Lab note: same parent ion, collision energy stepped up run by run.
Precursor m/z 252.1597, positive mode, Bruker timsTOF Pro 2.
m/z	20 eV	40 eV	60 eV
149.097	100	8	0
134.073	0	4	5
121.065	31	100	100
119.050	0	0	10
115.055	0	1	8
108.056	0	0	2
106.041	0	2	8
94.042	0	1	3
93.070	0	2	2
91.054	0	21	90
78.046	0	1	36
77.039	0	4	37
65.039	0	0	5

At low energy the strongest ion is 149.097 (C10H13O+), but at high energy 121.065 (C8H9O+) outgrows it.
{"adduct": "[M+H]+", "fragments": "149.097 C10H13O+; 121.065 C8H9O+; 91.054 C7H7+; 78.046 C6H6+; 77.039 C6H5+", "formula": "C14H21NO3", "smiles": "CCN(CC(=O)O)C(C)Cc1ccc(OC)cc1"}
